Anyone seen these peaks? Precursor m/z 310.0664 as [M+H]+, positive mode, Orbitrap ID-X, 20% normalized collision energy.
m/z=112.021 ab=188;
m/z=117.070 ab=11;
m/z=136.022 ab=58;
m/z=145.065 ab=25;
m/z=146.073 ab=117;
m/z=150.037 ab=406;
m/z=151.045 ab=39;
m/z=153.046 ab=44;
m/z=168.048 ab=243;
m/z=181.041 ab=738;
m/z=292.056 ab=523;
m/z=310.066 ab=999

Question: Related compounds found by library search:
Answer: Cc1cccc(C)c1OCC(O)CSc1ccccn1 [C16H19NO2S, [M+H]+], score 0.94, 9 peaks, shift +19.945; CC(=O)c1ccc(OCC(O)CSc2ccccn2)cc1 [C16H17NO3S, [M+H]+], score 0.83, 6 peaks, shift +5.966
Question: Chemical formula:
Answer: C15H16ClNO2S
Question: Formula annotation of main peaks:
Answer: 292.056 C15H15ClNOS+, 181.041 C10H10ClO+, 168.048 C8H10NOS+, 153.046 C9H10Cl+, 151.045 C8H9NS+, 150.037 C8H8NS+, 136.022 C7H6NS+, 112.021 C5H6NS+
Question: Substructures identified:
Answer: alcohol; thioether; benzene ring; pyridine; aryl chloride
Question: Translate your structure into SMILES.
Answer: Clc1ccc(OCC(O)CSc2ccccn2)cc1C
